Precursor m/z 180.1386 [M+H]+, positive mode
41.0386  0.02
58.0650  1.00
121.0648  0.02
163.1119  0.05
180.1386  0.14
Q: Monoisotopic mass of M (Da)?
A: 179.1310
Q: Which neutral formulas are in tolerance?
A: C11H17NO (+1.7 ppm), C8H18FNO2 (-4.7 ppm)
Q: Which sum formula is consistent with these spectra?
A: C11H17NO
Q: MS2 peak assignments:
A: 163.1119 C11H15O+, 58.0650 C3H8N+
Q: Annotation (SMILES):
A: C(C)(N)COc1c(C)cccc1C
Q: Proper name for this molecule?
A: Mexiletine
Q: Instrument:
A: Orbitrap ID-X
Q: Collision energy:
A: NCE 15
